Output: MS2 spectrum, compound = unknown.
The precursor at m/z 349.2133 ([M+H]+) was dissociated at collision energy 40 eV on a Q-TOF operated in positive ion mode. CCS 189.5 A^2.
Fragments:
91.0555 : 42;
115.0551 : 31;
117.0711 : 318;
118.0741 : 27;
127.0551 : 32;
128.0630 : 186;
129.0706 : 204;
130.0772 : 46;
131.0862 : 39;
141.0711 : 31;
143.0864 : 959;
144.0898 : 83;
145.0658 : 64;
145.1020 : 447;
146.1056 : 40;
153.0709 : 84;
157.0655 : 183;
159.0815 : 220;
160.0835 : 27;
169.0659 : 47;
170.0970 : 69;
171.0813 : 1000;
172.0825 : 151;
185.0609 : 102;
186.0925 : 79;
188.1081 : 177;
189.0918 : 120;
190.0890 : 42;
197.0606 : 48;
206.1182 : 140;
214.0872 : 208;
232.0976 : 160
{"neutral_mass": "348.2049", "precursor_ion": "C19H29N2O4+", "fragments": "214.0872 C13H12NO2+, 171.0813 C12H11O+, 159.0815 C11H11O+, 145.1020 C11H13+, 143.0864 C11H11+, 129.0706 C10H9+, 128.0630 C10H8+, 117.0711 C9H9+", "formula": "C19H28N2O4", "rdbe": "7", "groups": "carboxylic acid, methoxy, urea, benzene ring, piperidine", "smiles": "CCC(C)(CNC(=O)N1CCC(c2ccccc2C(=O)O)CC1)OC"}
